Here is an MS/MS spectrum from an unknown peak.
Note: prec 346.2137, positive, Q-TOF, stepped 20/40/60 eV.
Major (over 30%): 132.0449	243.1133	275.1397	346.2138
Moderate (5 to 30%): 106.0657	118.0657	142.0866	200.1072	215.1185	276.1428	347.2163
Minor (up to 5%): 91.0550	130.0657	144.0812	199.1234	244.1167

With [M+H]+ as the ion type, we get M = 346.2137 - 1.0073 = 345.2064.
Exam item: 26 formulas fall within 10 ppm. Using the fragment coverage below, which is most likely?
C19H27N3O3 +3.4 ppm, 86%
C9H25F2N9O3 +4.6 ppm, 44%
C13H28N7O2P +6.4 ppm, 56%
C12H24FN9O2 +7.9 ppm, 61%
The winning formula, C19H27N3O3, shows a +3.4 ppm deviation and RDBE 8.
What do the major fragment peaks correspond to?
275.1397 C15H19N2O3+, loss of pyrrolidine (C4H9N)
243.1133 C14H15N2O2+, loss of C5H13NO
215.1185 C13H15N2O+, loss of C6H13NO2
200.1072 C13H14NO+, loss of C6H14N2O2
142.0866 C7H12NO2+, loss of C12H16N2O
132.0449 C8H6NO+, loss of C11H22N2O2
130.0657 C9H8N+, loss of C10H20N2O3
118.0657 C8H8N+, loss of C11H20N2O3
106.0657 C7H8N+, loss of C12H20N2O3
Candidate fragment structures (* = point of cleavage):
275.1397 *Cc1ccccc1NC(=O)C1CCCN(C(=O)OC)C1
243.1133 *Cc1ccccc1NC(=O)C1CCCN(C(*)=O)C1
142.0866 *C1CCCN(C(=O)OC)C1
132.0449 *Cc1ccccc1NC(*)=O
Note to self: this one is C1CCCN1Cc1ccccc1NC(=O)C1CCCN(C(=O)OC)C1, C19H27N3O3.
